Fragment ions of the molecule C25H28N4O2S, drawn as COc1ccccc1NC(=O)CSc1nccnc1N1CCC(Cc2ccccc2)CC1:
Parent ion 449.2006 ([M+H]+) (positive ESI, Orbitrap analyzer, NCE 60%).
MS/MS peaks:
(298.1376 0.43) "C17H20N3S+",(284.1219 1.00) "C16H18N3S+",(206.0748 0.31) "C10H12N3S+",(192.0591 0.29) "C9H10N3S+",(180.0591 0.30) "C8H10N3S+",(166.0434 0.19) "C7H8N3S+",(154.0433 0.75) "C6H8N3S+",(152.0276 0.25) "C6H6N3S+",
(142.0433 0.22) "C5H8N3S+",(140.0277 0.60) "C5H6N3S+",(139.0199 0.13) "C5H5N3S+",(131.0855 0.19) "C10H11+",(129.0698 0.79) "C10H9+",(128.0277 0.16),(108.0556 0.11) "C5H6N3+",(91.0541 0.39) "C7H7+"
